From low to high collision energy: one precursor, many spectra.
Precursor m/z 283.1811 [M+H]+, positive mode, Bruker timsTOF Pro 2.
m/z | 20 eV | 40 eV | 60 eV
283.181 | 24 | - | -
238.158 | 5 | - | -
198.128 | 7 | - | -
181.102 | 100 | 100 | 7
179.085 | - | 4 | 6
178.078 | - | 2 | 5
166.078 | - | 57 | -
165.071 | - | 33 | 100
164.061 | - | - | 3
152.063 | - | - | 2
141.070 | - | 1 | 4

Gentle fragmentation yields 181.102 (C14H13+) as the main ion, while stronger fragmentation makes 165.071 (C13H9+) the main ion.
1. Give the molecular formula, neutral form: C18H22N2O
2. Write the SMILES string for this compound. CNC(C)C(=O)NCc1cccc(-c2ccc(C)cc2)c1
